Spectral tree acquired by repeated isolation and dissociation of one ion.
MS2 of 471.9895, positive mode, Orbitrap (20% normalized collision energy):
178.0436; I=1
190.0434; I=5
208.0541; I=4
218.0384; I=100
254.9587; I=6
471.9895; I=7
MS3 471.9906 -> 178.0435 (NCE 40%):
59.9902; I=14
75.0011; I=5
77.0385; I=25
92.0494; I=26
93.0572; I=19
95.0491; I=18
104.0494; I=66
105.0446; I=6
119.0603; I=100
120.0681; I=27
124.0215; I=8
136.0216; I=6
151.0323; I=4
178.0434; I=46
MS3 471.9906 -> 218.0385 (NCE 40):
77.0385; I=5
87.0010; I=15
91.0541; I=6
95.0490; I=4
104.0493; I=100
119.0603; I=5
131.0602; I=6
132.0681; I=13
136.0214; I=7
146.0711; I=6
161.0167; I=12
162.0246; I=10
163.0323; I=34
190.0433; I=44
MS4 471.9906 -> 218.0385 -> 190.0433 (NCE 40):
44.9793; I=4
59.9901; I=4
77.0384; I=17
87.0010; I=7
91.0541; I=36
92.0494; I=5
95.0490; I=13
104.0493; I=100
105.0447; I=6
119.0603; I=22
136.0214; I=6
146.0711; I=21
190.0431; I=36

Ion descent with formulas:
C19H15BrN5OS2+ -(C11H7BrN2OS)-> C8H8N3S+
C19H15BrN5OS2+ -(C9H7BrN2S)-> C10H8N3OS+ -(CO)-> C9H8N3S+
adduct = [M+H]+
formula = C19H14BrN5OS2
smiles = O=C(CSc1ncn(-c2ccccc2)n1)Nc1nc(-c2ccc(Br)cc2)cs1
